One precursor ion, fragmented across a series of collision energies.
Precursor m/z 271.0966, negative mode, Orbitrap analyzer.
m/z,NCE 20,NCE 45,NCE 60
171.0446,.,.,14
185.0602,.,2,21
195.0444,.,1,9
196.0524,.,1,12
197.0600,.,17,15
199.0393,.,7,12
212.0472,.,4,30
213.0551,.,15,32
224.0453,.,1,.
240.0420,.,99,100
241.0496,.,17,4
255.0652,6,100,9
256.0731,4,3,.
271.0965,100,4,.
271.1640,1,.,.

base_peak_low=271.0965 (C16H15O4-); base_peak_high=240.0420 (C14H8O4-)
ADDUCT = [M-H]-
FRAGMENTS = 255.0652 C15H11O4-, 241.0496 C14H9O4-, 240.0420 C14H8O4-, 213.0551 C13H9O3-, 212.0472 C13H8O3-, 197.0600 C13H9O2-, 196.0524 C13H8O2-
FORMULA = C16H16O4
CLASS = Phenylpropanoids and polyketides / Stilbenes
SMILES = COc1cc(C=Cc2ccc(O)c(O)c2)cc(OC)c1
NAME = 3'-Hydroxypterostilbene
REPORTED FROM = Sphaerophysa salsula
